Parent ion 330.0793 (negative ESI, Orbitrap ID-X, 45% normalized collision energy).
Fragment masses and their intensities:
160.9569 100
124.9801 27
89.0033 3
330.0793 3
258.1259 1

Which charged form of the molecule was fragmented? [M-H]-
Which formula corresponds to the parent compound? C14H19Cl2N3O2
Deduced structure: CN1CCN(C)C(CNC(=O)c2c(O)cc(Cl)cc2Cl)C1
